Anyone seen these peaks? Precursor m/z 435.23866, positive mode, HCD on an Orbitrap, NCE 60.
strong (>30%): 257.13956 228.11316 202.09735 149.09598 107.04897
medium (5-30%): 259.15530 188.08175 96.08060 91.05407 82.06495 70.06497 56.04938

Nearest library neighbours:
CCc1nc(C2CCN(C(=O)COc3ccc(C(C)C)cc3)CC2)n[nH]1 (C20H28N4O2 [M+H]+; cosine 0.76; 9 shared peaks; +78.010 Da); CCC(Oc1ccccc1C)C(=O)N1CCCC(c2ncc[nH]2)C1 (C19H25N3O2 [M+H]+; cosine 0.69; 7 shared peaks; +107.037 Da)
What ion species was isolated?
[M+H]+
Monoisotopic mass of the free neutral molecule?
434.2318
What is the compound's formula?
C25H30N4O3
Give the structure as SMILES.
n1(-c2ccccc2)c(C2CCN(C(=O)COc3ccc(C(C)C)cc3)CC2)nn(C)c1=O
